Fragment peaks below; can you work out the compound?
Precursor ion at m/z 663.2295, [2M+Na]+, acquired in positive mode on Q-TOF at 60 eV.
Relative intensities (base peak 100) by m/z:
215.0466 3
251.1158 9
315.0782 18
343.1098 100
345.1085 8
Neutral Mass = 320.1195
Precursor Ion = C32H40N4NaO6S2+
Fragments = 251.1158 C14H16N2NaO+
Formula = C16H20N2O3S
Rdbe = 8
Groups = amide, sulfonamide, benzene ring, pyrrolidine
Smiles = C(CN1CCCS1(=O)=O)C(=O)N1C2CCC1c1ccccc12
Name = 2-(3-{11-azatricyclo[6.2.1.0,2,7]undeca-2,4,6-trien-11-yl}-3-oxopropyl)-1lambda6,2-thiazolidine-1,1-dione
